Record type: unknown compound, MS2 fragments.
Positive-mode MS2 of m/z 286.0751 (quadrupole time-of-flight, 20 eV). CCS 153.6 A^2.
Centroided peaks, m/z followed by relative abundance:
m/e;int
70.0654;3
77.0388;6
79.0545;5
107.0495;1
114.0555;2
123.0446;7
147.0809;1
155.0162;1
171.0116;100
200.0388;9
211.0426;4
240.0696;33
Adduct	[M+H]+
Formula	C12H15NO5S
Name	2-[N-(prop-2-en-1-yl)-2-methoxybenzenesulfonamido]acetic acid
Smiles	O=S(=O)(c1ccccc1OC)N(CC=C)CC(=O)O
